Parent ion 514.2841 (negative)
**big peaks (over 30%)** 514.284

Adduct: [M-H]-
Formula: C26H45NO7S
Precursor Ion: C26H44NO7S-
Instrument: Orbitrap ID-X
Collision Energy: 20% (normalized)
